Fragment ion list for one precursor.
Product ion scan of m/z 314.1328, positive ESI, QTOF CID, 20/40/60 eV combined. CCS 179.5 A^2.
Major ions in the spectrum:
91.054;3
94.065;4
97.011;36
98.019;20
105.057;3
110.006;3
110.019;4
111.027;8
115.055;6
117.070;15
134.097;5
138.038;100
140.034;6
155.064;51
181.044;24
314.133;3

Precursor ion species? [M+H]+. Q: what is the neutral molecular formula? C17H19N3OS. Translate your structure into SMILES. O=C(NCc1nc(C2CC2)cs1)NC1Cc2ccccc2C1.
